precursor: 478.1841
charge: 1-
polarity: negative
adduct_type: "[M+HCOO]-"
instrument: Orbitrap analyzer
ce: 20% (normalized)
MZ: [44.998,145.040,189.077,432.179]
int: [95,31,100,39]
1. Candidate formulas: C22H23N7O3 (-0.8 ppm), C21H27N3O7 (+2.3 ppm), C20H36NO3PS2 (-3.5 ppm), C18H32Cl2F3N3O (-3.6 ppm); 72 CHNOPSFCl formulas within 5 ppm
2. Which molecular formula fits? C22H23N7O3
3. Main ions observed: 432.179 C22H22N7O3-
4. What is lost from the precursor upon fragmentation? CH2O2 (formic acid from the adduct) to 432.179
5. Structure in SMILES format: Cc1cc(C)n(-c2ccc(=O)n(CCNC(=O)CCn3cnc4ccccc4c3=O)n2)n1
